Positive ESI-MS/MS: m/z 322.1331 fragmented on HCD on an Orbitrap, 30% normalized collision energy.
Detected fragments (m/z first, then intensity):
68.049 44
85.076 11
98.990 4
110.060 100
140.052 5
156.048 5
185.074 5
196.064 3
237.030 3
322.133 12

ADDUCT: [M+H]+
NEUTRAL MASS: 321.1259
FORMULA: C14H19N5O2S
FRAGMENTS: 110.060 C6H8NO+, 85.076 C4H9N2+, 68.049 C4H6N+
SMILES: Cc1nnsc1C(=O)N1CCN(Cc2c(C)noc2C)CC1
